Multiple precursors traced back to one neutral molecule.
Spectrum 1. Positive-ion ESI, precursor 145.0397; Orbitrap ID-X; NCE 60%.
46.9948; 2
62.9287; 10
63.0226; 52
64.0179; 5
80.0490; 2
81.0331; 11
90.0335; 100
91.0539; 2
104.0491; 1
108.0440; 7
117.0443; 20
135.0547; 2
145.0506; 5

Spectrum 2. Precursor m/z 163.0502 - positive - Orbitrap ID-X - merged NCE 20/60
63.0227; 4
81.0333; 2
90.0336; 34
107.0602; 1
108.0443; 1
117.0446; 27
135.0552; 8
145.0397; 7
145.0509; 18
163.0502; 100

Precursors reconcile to 162.0430 from 145.0397 as [M+H-H2O]+; 162.0429 from 163.0502 as [M+H]+.
- Which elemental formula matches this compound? C8H6N2O2
- Fragment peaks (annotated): from the [M+H]+ precursor, 145.0397 C8H5N2O+; 135.0552 C7H7N2O+; 117.0446 C7H5N2+
- Best-matching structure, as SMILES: O=C(O)c1cccc2[nH]cnc12
